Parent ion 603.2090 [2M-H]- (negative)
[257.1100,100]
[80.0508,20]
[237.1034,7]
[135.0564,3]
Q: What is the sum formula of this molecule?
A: C16H15FN2O3
Q: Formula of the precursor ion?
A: C32H29F2N4O6-
Q: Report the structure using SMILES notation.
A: Cc1[nH]ccc1C(=O)N1CCc2cc(F)c(C(=O)O)cc2C1
Q: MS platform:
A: Bruker timsTOF Pro 2
Q: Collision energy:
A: 60 eV
Q: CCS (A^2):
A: 233.6
